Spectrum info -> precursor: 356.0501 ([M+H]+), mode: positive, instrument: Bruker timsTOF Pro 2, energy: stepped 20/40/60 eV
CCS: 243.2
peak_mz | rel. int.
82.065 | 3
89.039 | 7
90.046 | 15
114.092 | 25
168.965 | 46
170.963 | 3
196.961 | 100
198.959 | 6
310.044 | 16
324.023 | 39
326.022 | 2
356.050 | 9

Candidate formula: C15H18BrNO4
What's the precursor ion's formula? C15H19BrNO4+
Resolved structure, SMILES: O(C)CC1(C(=O)O)CCCN1C(=O)c1ccc(C)c(Br)c1
Q: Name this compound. 1-(3-bromo-4-methylbenzoyl)-2-(methoxymethyl)pyrrolidine-2-carboxylic acid
